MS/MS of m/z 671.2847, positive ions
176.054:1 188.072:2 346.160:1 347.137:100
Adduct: [2M+Na]+
Formula: C19H20N2O3
Groups: amide, lactam, methoxy, benzene ring
Smiles: COc1ccccc1CNC(=O)c1ccccc1N1CCCC1=O
Instrument: Bruker timsTOF Pro 2
Collision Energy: 40 eV
Ccs: 251.9
